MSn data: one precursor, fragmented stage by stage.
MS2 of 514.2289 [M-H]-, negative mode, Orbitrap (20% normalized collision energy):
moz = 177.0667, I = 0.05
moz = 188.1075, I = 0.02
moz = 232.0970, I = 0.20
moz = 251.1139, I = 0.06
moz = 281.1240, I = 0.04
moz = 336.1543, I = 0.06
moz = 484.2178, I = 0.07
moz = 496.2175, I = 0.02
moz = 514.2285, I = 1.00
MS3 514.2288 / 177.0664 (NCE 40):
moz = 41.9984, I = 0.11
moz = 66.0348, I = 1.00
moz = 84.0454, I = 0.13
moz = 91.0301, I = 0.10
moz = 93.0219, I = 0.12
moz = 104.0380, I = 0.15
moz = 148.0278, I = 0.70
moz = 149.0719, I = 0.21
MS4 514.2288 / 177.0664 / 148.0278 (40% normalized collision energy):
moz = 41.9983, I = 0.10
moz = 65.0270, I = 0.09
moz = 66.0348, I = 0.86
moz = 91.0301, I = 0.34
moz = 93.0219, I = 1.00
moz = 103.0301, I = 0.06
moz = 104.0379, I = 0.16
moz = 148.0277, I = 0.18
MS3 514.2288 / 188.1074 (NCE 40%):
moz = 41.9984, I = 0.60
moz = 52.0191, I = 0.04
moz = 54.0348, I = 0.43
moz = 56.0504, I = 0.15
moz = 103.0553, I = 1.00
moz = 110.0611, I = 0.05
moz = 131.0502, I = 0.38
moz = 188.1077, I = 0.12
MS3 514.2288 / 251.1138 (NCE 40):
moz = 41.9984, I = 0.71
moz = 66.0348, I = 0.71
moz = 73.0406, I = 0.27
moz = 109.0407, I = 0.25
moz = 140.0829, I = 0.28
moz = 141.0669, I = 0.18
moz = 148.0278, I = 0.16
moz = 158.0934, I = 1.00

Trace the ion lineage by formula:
C25H32N5O7-, minus C16H23N3O5 gives C9H9N2O2-, minus C2H5 gives C7H4N2O2-
C25H32N5O7-, minus C13H18N4O6 gives C12H14NO-
formula: C25H33N5O7
name: Asterinin D
smiles: CCC(NC(=O)CC(NC(=O)C(CO)NC(=O)C(CC)NC(=O)c1ccc[nH]1)c1ccccc1)C(=O)O
main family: Asteraceae
